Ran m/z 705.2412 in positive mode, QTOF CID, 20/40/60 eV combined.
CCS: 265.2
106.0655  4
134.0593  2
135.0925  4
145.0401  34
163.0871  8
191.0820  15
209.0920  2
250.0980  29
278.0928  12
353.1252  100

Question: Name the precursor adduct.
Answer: [2M+H]+
Question: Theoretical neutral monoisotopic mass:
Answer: 352.1172
Question: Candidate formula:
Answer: C18H16N4O4
Question: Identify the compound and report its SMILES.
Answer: C(=O)(Nc1ccc(CC(=O)NCC(=O)O)cc1)c1n[nH]c2ccccc12
Question: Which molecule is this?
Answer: 2-{2-[4-(1H-indazole-3-amido)phenyl]acetamido}acetic acid
